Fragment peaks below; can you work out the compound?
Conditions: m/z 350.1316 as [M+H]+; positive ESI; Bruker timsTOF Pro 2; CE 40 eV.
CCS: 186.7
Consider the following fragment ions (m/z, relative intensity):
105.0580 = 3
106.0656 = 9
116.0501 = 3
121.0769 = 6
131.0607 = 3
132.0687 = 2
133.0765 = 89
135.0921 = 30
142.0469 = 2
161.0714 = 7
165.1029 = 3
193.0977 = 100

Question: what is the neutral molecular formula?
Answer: C17H17F2N3O3
Question: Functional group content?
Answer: amide; methoxy; aniline nitrogen; benzene ring; aryl fluoride
Question: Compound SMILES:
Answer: COCC(=O)Nc1cccc(NCC(=O)Nc2ccc(F)c(F)c2)c1
Question: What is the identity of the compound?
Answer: N-(3,4-difluorophenyl)-2-{[3-(2-methoxyacetamido)phenyl]amino}acetamide
